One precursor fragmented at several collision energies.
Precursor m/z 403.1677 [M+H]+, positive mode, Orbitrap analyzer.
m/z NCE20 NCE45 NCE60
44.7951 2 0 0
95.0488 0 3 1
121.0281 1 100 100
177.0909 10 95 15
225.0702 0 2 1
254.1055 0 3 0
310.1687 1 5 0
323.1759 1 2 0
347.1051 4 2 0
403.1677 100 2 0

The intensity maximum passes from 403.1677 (C21H27N2O4S+) at low energy to 121.0281 (C7H5O2+) at high energy.
What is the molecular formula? C21H26N2O4S
Enter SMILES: C(=O)(Nc1ccc(N2CCCCS2(=O)=O)cc1)c1ccc(OCCCC)cc1
